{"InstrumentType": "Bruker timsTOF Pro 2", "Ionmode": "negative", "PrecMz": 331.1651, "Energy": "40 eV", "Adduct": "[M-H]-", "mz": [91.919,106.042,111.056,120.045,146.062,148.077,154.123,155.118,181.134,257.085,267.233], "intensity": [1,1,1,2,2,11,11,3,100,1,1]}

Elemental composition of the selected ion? C18H23N2O4-. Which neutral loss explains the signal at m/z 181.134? C8H6O3. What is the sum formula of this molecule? C18H24N2O4. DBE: 8. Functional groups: carboxylic acid, amide, tertiary amine, benzene ring, piperidine. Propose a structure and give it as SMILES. CC1CCN(CC(=O)N2CCOc3ccccc3C2C(=O)O)CC1.
